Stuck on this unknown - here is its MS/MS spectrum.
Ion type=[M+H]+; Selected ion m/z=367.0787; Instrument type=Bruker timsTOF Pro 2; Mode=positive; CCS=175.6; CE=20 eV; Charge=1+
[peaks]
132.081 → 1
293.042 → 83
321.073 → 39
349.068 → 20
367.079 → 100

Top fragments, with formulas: 349.068 C16H17N2O3S2+; 321.073 C15H17N2O2S2+; 293.042 C13H13N2O2S2+. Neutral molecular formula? C16H18N2O4S2. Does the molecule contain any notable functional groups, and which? carboxylic acid, aniline nitrogen, sulfonamide, benzene ring, thiazole. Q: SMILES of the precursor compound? CC(Cc1ccc(NS(=O)(=O)c2cnc(C3CC3)s2)cc1)C(=O)O.
